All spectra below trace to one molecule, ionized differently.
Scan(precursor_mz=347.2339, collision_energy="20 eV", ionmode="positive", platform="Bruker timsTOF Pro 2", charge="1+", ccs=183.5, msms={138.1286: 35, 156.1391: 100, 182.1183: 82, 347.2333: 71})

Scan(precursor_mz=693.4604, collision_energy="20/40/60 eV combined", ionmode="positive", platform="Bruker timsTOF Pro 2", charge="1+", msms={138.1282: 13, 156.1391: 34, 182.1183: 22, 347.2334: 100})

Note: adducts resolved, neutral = 346.2266 from 347.2339 as [M+H]+; 346.2266 from 693.4604 as [2M+H]+.
FORMULA	C20H30N2O3
FRAGMENTS	from the [M+H]+ precursor, 182.1183 C10H16NO2+; 156.1391 C9H18NO+; 138.1286 C9H16N+
SMILES	C(CNC(=O)N1CCC(C2CCCO2)CC1)Cc1cccc(OC)c1
